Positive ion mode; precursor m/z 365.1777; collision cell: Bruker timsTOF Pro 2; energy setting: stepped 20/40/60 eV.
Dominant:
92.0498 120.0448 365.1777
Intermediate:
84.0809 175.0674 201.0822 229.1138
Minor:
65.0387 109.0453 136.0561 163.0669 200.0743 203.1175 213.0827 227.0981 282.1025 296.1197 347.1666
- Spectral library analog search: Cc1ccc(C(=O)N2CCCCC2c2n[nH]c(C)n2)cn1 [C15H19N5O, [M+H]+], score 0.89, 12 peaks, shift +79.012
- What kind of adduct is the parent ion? [M+H]+
- Composition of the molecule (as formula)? C21H21FN4O
- Formula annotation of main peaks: 229.1138 C14H14FN2+, 201.0822 C12H10FN2+, 120.0448 C7H6NO+, 92.0498 C6H6N+, 84.0809 C5H10N+
- Substructure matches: amide; benzene ring; pyridine; piperidine; imidazole; aryl fluoride
- Give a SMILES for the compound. Cc1ccc(C(=O)N2CCCCC2c2ncc(-c3cccc(F)c3)[nH]2)cn1
